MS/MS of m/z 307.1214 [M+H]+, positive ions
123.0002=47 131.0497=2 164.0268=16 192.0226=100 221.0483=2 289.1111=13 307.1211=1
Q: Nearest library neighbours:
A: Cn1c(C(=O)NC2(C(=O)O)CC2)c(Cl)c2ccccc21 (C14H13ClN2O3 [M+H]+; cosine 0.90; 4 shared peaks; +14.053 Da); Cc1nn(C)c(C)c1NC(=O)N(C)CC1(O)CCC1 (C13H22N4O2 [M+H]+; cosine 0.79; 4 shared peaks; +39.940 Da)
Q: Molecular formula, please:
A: C16H19ClN2O2
Q: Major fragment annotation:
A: 289.1111 C16H18ClN2O+; 192.0226 C10H7ClNO+; 164.0268 C9H7ClN+
Q: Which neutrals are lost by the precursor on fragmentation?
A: H2O (water) to 289.1111
Q: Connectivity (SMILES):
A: Cn1c(C(=O)NCC2CCCC2O)c(Cl)c2ccccc21
Q: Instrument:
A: Bruker timsTOF Pro 2
Q: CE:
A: stepped 20/40/60 eV
Q: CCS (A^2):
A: 170.1
